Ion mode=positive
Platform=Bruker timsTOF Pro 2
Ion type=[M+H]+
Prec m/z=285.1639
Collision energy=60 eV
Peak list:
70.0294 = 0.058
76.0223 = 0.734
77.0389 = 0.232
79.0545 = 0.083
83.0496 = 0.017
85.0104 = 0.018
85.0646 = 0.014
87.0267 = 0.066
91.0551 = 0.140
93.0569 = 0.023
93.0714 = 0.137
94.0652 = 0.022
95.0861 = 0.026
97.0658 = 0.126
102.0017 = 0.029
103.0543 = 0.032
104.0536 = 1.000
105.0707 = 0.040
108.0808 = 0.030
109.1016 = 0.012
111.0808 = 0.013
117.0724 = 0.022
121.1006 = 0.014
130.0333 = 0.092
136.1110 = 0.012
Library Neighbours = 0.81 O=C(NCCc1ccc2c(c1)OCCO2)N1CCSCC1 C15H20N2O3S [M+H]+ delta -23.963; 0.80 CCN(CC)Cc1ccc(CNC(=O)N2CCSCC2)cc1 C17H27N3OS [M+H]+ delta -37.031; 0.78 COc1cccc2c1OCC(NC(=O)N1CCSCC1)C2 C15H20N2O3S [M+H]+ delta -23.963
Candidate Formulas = C14H24N2O2S (+2.7 ppm), C19H21FO (-3.6 ppm), C13H26ClFO3 (+4.1 ppm), C11H22F2N2O4 (+6.5 ppm), C16H25ClO2 (+8.1 ppm); 18 CHNOPSFCl formulas within 10 ppm
Formula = C14H24N2O2S
Name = N-{8,8-dimethyl-2-oxabicyclo[4.2.0]octan-7-yl}thiomorpholine-4-carboxamide
Smiles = CC1(C)C(NC(=O)N2CCSCC2)C2CCCOC21
